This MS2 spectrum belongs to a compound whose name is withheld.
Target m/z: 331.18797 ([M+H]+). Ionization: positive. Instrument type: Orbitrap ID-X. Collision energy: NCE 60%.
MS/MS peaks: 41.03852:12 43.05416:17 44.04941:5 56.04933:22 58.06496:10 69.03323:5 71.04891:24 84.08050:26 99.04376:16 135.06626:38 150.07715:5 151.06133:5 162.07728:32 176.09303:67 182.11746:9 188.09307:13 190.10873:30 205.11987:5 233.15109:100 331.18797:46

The [M+H]+ assignment implies a neutral mass of 331.18797 - 1.0073 = 330.1807 Da.
Mass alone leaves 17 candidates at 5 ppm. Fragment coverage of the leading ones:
C18H25F3O2 +0.1 ppm, 41%
C16H22N6O2 +0.8 ppm, 76%
C13H23FN6O3 -2.6 ppm, 68%
C14H27N4O3P -4.2 ppm, 43%
C11H22F4N6O +4.8 ppm, 51%
Record: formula C16H22N6O2; mass accuracy +0.8 ppm; RDBE 9; chosen by fragment support.
Product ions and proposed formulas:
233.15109 C11H17N6+, loss of C5H6O2
190.10873 C9H12N5+, loss of C7H11NO2
176.09303 C8H10N5+, loss of C8H13NO2
162.07728 C7H8N5+, loss of C9H15NO2
135.06626 C6H7N4+, loss of C10H16N2O2
84.08050 C5H10N+, loss of C11H13N5O2
71.04891 C4H7O+, loss of C12H16N6O
Bond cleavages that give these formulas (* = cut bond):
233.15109 *N1CCCN(c2ccc3nnc(C)n3n2)CC1
135.06626 *c1ccc2nnc(C)n2n1
71.04891 *C1CCOC1
The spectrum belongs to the C16H22N6O2 compound Cc1nnc2ccc(N3CCCN(C(=O)C4CCOC4)CC3)nn12.
